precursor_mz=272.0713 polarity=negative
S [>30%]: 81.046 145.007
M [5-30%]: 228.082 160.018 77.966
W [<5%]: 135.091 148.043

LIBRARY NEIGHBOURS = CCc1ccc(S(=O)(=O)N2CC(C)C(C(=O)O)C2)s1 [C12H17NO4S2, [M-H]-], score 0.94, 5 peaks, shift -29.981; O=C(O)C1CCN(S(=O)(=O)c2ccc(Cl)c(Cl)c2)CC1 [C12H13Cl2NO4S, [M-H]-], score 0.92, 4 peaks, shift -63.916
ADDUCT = [M-H]-
FORMULA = C10H15N3O4S
PRECURSOR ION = C10H14N3O4S-
FRAGMENTS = 228.082 C9H14N3O2S-; 160.018 C4H6N3O2S-; 145.007 C4H5N2O2S-; 81.046 C4H5N2-; 77.966 NO2S-
SMILES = Cn1cc(S(=O)(=O)N2CCCC(C(=O)O)C2)cn1
INSTRUMENT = Bruker timsTOF Pro 2
COLLISION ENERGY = 40 eV
CCS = 154.7
